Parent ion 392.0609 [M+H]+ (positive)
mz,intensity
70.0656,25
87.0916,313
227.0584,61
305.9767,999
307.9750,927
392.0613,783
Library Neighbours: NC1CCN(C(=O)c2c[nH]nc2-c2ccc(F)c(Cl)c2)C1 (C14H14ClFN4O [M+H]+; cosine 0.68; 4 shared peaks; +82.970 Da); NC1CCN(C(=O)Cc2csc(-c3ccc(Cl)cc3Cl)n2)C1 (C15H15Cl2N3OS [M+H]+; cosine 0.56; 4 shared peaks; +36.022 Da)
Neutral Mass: 391.0532
Formula: C17H18BrN3O3
Smiles: NC1CCN(C(=O)c2c[nH]cc2-c2cc(Br)c3c(c2)OCCO3)C1
Instrument: Bruker timsTOF Pro 2
Collision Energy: 20 eV
Ccs: 184.8
